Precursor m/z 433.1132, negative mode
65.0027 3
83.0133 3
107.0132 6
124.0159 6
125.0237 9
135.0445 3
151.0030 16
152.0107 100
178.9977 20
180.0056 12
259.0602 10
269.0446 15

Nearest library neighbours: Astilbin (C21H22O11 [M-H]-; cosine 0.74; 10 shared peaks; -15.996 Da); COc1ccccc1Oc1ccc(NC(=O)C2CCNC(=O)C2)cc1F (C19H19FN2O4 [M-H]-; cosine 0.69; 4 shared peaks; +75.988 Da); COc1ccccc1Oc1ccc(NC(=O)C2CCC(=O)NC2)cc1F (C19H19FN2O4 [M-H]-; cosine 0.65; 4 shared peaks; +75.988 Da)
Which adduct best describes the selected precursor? [M-H]-
Mass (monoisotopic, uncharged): 434.1213
Which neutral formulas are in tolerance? C21H22O10 (-1.9 ppm), C23H25ClFO3P (-2.1 ppm), C16H25F3O8S (-4.0 ppm), C11H24Cl2F4N6O3 (-4.2 ppm); 141 CHNOPSFCl formulas within 5 ppm
Based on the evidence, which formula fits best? C21H22O10
What's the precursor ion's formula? C21H21O10-
Assigned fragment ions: 178.9977 C8H3O5-, 152.0107 C7H4O4-, 151.0030 C7H3O4-
Based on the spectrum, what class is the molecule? Flavonoid glycosides
Natural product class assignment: Shikimates and Phenylpropanoids; Flavonoids; Dihydroflavonols
Structure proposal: CC1OC(OC2C(=O)c3c(O)cc(O)cc3OC2c2ccc(O)cc2)C(O)C(O)C1O
Proposed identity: Isoengeletin
It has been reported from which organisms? Vitis vinifera, Smilax glabra and 3 more
Instrument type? Orbitrap ID-X
Which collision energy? NCE 60
